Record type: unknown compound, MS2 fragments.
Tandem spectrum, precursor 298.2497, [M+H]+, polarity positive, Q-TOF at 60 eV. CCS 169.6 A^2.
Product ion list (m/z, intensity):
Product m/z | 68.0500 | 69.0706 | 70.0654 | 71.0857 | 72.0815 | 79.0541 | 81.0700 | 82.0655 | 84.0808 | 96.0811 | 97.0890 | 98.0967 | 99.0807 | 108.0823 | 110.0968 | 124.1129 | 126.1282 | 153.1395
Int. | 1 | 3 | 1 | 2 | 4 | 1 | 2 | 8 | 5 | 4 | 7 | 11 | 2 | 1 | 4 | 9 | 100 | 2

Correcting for [M+H]+, the parent compound comes out at 298.2497 - 1.0073 = 297.2424 Da.
3 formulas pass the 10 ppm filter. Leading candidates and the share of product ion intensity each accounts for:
C16H31N3O2 +2.7 ppm, 100%
C9H28FN9O +7.9 ppm, 4%
C11H29F2N7 -9.5 ppm, 3%
C16H31N3O2 is favoured by the fragmentation data (+2.7 ppm; RDBE 3).
Diagnostic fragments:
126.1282 C8H16N+, loss of C8H16N2O2
124.1129 C8H14N+, loss of C8H18N2O2
98.0967 C6H12N+, loss of C10H20N2O2
97.0890 C6H11N+, loss of C10H21N2O2
82.0655 C5H8N+, loss of C11H24N2O2
Annotation: CCN1CCC(CNC(=O)CNC(=O)CC(C)(C)C)CC1, C16H31N3O2
